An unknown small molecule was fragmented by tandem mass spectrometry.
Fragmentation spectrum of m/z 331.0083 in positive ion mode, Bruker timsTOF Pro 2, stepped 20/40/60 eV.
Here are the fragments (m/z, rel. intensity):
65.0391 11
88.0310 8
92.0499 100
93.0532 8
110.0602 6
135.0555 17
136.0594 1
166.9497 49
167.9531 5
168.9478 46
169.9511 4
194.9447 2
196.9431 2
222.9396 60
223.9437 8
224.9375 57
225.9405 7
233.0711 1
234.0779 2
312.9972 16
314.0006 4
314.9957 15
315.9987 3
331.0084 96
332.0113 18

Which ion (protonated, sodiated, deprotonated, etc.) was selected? [M+H]+
What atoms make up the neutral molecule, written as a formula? C15H11BrN2O2
Candidate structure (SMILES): c1c(C(=O)Nc2cccc(C)n2)oc2c(Br)cccc12
